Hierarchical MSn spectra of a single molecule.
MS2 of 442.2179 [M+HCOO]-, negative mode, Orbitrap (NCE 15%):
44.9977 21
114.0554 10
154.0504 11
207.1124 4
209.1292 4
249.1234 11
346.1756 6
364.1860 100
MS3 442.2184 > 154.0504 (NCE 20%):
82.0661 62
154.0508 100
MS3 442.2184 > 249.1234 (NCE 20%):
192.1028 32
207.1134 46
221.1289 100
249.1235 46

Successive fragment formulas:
C20H32N3O8- -(C13H24N2O5)-> C7H8NO3-
C20H32N3O8- -(C7H15NO5)-> C13H17N2O3-
Q: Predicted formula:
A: C19H31N3O6
Q: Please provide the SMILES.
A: C(C)CNC(=O)C1OC1C(=O)NC(C(=O)N1CCCC1C(=O)OC)C(C)CC
